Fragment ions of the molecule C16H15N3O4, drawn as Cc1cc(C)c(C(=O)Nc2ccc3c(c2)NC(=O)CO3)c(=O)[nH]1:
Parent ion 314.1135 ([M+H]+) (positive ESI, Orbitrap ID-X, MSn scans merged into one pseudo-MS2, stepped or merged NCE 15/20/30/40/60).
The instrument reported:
# >30%
94.0649,150.0548,168.0654,227.0449
# 5-30%
53.0385,172.0026,199.0135,269.0555
